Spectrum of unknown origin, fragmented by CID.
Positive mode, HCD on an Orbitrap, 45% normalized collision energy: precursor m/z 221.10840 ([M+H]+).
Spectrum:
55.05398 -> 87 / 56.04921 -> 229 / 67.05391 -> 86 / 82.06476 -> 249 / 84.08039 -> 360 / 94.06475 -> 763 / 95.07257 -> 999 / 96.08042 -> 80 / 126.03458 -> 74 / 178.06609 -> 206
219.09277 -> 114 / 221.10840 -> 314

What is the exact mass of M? 220.1012
Precursor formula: C12H14FN2O+
Q: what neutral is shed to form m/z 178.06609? C2H5N
Which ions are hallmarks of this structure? 84.08039 = tetrahydropyridinium (piperidine type)
Empirical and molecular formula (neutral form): C12H13FN2O
Ring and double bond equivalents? 7
Report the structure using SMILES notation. N1CCC(c2noc3cc(F)ccc23)CC1
